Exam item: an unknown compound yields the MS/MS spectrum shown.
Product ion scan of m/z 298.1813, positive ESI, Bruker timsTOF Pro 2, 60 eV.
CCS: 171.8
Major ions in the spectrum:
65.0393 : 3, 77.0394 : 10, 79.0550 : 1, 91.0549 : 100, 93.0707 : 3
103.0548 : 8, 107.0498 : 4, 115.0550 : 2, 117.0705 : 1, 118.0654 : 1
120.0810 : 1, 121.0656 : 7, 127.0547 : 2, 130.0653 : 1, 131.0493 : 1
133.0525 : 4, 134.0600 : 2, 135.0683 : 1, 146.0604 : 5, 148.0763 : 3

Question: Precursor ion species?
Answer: [M+H]+
Question: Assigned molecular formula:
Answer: C19H23NO2
Question: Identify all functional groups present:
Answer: phenol, tertiary amine, benzene ring, morpholine
Question: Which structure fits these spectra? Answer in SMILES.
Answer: Oc1cccc(C2CN(CCCc3ccccc3)CCO2)c1
Question: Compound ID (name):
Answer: 3-[4-(3-phenylpropyl)morpholin-2-yl]phenol
